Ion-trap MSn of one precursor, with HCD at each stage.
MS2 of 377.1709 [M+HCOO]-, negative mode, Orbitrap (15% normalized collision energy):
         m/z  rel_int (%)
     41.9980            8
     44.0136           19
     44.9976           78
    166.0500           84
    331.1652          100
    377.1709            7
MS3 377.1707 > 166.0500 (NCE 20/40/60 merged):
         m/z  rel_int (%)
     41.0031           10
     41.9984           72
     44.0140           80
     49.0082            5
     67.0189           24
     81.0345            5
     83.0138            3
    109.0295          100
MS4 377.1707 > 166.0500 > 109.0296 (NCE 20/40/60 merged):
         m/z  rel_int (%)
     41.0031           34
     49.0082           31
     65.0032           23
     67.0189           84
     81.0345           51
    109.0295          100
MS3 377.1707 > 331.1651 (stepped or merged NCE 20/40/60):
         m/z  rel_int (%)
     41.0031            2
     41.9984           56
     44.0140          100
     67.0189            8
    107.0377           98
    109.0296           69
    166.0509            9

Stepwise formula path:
C19H25N2O6- -(C11H17NO3)-> C8H8NO3- -(C2H3NO)-> C6H5O2-
C19H25N2O6- -(CH2O2)-> C18H23N2O4-
Question: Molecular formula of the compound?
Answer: C18H24N2O4
Question: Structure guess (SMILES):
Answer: CCCCOc1ccc(NC(=O)NCCC(O)c2ccoc2)cc1
